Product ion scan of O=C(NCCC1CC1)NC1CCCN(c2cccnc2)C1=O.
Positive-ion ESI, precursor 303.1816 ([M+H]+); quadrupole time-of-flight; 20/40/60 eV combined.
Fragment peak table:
70.066 [27] / 78.035 [44] / 80.050 [28] / 95.061 [108] / 96.045 [50] / 105.046 [51] / 107.061 [52] / 119.061 [22] / 121.040 [48] / 131.062 [25] / 132.069 [64] / 145.077 [26] / 147.092 [618] / 164.119 [172] / 174.103 [130] / 175.087 [54] / 190.098 [46] / 192.114 [999] / 218.093 [571] / 303.182 [701]
Collision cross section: 176.3
